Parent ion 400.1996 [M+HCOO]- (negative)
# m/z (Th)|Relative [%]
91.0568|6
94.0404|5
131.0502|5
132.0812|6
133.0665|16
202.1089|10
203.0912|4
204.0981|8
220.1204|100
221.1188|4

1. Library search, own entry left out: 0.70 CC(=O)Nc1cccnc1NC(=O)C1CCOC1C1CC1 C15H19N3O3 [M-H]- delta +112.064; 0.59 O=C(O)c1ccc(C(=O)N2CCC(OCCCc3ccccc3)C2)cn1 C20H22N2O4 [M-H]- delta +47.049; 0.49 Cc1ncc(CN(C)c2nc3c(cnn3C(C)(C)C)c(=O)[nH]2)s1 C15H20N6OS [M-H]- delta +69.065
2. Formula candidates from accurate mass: C16H34FNO2S2 (-0.3 ppm), C19H25N5O2 (+1.6 ppm), C15H30FNO7 (+2.2 ppm), C11H30ClN9S (-5.5 ppm), C16H31F2NO3S (+6.0 ppm); 34 CHNOPSFCl formulas within 10 ppm
3. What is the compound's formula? C19H25N5O2
4. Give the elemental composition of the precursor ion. C20H26N5O4-
5. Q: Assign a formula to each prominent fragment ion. 220.1204 C10H14N5O-; 133.0665 C9H9O-; 132.0812 C9H10N-; 94.0404 C4H4N3-; 91.0568 C7H7-
6. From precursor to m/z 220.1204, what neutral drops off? C10H12O3
7. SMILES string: c1cnc(N2CCCC(NC(=O)NC(CO)Cc3ccccc3)C2)nc1
8. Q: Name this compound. 3-(1-hydroxy-3-phenylpropan-2-yl)-1-[1-(pyrimidin-2-yl)piperidin-3-yl]urea
9. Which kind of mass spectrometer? Bruker timsTOF Pro 2
10. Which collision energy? 40 eV
11. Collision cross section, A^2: 203.7
